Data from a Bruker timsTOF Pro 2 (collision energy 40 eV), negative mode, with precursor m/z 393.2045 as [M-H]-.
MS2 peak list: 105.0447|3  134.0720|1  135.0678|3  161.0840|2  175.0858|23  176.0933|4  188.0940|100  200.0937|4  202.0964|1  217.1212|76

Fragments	217.1212 C10H13N6-, 200.0937 C10H10N5-, 188.0940 C9H10N5-, 176.0933 C8H10N5-, 175.0858 C10H11N2O-
Formula	C21H26N6O2
Groups	amide; methoxy; benzene ring; pyrazole
Smiles	CCc1nnc(C2CN(C(=O)CCCc3ccc(OC)cc3)Cc3c[nH]nc32)[nH]1
